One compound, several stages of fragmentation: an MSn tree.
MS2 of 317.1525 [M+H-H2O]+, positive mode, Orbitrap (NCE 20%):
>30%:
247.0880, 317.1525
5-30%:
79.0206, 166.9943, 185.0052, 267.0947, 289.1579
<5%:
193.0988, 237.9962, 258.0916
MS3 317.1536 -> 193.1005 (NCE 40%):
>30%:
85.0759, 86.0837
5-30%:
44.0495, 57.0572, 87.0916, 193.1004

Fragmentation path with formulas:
C14H25N2O4S+ -(C7H8O2)-> C7H17N2O2S+
{"formula": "C14H26N2O5S", "smiles": "N1(C(=O)CC(C)(C)CC(=O)O)CCN(S(=O)(=O)CCC)CC1"}
